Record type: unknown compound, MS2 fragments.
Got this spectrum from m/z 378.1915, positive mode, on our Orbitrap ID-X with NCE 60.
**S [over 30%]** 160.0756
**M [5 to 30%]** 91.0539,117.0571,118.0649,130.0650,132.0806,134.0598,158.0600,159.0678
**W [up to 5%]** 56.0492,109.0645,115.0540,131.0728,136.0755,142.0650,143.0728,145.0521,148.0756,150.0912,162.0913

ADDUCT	[M+H]+
FORMULA	C21H23N5O2
SMILES	COc1cccc(N2CCN(C(=O)c3cn(-c4ccc(C)cc4)nn3)CC2)c1
